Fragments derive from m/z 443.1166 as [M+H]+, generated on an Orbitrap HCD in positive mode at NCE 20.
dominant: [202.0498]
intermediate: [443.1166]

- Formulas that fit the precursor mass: C11H25F2N4O8PS (-1.3 ppm), C13H26ClF3N4O3S2 (+1.4 ppm), C24H18N4O3S (-1.4 ppm), C25H24Cl2O3 (-2.1 ppm); 157 CHNOPSFCl formulas within 5 ppm
- Provide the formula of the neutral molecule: C24H18N4O3S
- SMILES: O=C(c1ccc(N2C(=O)CCC2=O)cc1)N(Cc1ccccn1)c1nc2ccccc2s1
